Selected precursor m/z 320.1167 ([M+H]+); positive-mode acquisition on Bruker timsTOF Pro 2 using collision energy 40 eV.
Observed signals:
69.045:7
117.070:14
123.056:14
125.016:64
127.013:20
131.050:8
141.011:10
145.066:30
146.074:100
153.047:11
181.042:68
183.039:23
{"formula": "C16H18ClN3O2", "smiles": "O=C(CCn1cccn1)NC1CCCOc2cc(Cl)ccc21"}
